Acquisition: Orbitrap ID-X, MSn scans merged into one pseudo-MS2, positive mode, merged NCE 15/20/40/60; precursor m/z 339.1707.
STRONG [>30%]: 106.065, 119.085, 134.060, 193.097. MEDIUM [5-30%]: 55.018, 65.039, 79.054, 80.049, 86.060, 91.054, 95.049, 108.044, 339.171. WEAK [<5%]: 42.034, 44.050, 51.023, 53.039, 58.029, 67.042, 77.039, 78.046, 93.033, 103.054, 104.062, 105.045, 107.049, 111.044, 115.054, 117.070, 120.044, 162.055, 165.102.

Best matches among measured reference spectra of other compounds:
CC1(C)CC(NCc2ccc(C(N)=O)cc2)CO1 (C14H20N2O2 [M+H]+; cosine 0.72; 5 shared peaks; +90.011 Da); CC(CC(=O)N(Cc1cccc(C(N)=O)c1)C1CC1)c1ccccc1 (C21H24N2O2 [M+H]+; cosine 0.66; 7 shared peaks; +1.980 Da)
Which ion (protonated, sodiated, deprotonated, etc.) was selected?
[M+H]+
Determine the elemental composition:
C20H22N2O3
Precursor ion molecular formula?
C20H23N2O3+
Exercise: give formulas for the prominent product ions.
193.097 C10H13N2O2+, 134.060 C8H8NO+, 119.085 C9H11+
Are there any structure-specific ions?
91.054 = benzyl/tropylium
SMILES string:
CNC(=O)C1CN(C(=O)Cc2cc(C)ccc2C)c2ccccc2O1
